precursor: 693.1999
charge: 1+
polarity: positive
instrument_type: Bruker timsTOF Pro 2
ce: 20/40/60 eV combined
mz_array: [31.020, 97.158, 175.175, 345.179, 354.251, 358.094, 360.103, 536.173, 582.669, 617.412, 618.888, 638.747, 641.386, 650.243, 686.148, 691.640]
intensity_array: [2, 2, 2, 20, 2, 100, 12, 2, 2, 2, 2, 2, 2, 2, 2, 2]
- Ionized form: [2M+Na]+
- Give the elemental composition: C16H18ClN3O3
- SMILES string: c1c(Cl)cccc1N1CCC(C(=O)NC2CN(C(C)=O)C2)C1=O
